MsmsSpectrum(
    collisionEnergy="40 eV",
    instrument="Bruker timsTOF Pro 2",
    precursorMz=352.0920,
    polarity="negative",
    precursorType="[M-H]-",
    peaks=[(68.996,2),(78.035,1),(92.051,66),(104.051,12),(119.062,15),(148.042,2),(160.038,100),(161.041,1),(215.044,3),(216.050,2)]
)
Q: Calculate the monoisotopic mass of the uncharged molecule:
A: 353.0987
Q: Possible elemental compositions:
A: C16H14F3N3O3 (+1.6 ppm), C11H20F4NO5P (-6.4 ppm), C8H22Cl2FN7OS (+7.1 ppm); 98 CHNOPSFCl formulas within 10 ppm
Q: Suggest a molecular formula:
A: C16H14F3N3O3
Q: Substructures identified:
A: carboxylic acid; amide; pyridine; trifluoromethyl
Q: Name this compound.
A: 2-{[2-methyl-6-(trifluoromethyl)pyridin-3-yl]formamido}-3-(pyridin-4-yl)propanoic acid
Q: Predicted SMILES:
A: Cc1nc(C(F)(F)F)ccc1C(=O)NC(Cc1ccncc1)C(=O)O
